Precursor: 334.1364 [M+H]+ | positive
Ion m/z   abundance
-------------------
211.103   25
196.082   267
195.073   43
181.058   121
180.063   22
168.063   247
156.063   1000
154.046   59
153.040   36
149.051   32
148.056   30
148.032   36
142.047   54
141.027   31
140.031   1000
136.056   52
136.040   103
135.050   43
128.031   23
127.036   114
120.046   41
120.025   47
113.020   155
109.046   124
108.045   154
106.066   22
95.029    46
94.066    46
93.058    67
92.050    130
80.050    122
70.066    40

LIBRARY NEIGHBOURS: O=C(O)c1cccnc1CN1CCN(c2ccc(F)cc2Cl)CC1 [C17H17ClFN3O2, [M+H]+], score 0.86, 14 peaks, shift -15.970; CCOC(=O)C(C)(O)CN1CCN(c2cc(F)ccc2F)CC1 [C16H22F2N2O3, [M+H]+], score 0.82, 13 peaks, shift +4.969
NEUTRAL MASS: 333.1289
FORMULA: C17H17F2N3O2
SMILES: O=C(O)c1cccnc1CN1CCN(c2cc(F)ccc2F)CC1
NAME: 2-{[4-(2,5-difluorophenyl)piperazin-1-yl]methyl}pyridine-3-carboxylic acid
INSTRUMENT: Bruker timsTOF Pro 2
COLLISION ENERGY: 60 eV
CCS: 176.8
